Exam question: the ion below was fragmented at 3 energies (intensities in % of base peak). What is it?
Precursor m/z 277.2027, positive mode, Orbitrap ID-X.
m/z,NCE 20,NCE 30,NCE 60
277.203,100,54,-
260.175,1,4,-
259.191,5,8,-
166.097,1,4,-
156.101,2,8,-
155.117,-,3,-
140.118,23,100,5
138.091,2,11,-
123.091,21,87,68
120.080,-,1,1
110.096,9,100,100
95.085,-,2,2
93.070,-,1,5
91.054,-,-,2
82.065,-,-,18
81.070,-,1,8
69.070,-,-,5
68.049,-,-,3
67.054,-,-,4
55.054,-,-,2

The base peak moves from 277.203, C15H25N4O+, at the lowest energy to 110.096, C7H12N+, at the highest.
What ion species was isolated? [M+H]+
Can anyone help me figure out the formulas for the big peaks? 140.118 C7H14N3+; 138.091 C8H12NO+; 123.091 C7H11N2+; 110.096 C7H12N+; 82.065 C5H8N+
What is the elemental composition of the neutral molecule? C15H24N4O
Molecular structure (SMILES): Cc1cc(CCNC(=O)C23CCCC2NCC3)nn1C
